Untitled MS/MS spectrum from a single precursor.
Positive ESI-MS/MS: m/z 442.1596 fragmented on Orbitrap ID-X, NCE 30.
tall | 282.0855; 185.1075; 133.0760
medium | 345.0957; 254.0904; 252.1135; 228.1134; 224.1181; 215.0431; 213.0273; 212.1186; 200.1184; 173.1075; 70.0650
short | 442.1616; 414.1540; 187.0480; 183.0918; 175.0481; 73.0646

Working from [M+H]+: M = 442.1596 - 1.0073 = 441.1523 Da.
Formula: C21H18F3N7O, -0.4 ppm, RDBE 15 (one of 104 candidates at 5 ppm).
Can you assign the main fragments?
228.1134 C13H14N3O+, loss of C8H5F3N4
212.1186 C13H14N3+, loss of C8H5F3N4O
200.1184 C12H14N3+, loss of C9H5F3N4O
185.1075 C12H13N2+, loss of C9H6F3N5O
183.0918 C12H11N2+, loss of C9H8F3N5O
173.1075 C11H13N2+, loss of C10H6F3N5O
133.0760 C8H9N2+, loss of C13H10F3N5O
70.0650 C4H8N+, loss of C17H11F3N6O; pyrrolinium (proline/pyrrolidine immonium)
Putative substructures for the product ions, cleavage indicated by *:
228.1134 *C(=O)N1CCCC1c1nc2ccc(C)cc2[nH]1
200.1184 *N1CCCC1c1nc2ccc(C)cc2[nH]1
185.1075 *CCCC(*)c1nc2ccc(C)cc2[nH]1
183.0918 *CCCC(*)c1nc2ccc(C)cc2[nH]1
Compound: Cc1ccc2nc(C3CCCN3C(=O)c3cn(-c4ccc(C(F)(F)F)cn4)nn3)[nH]c2c1; Formula: C21H18F3N7O
